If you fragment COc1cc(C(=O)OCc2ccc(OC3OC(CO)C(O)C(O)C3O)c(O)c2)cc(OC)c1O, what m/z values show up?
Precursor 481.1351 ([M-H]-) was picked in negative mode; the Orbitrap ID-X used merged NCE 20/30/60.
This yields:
short [0-5%] | 182.0219 [C8H6O5-]
medium [5-30%] | 138.0322 [C7H6O3-]
tall [30-100%] | 121.0295 [C7H5O2-], 153.0557 [C8H9O3-], 197.0450 [C9H9O5-]
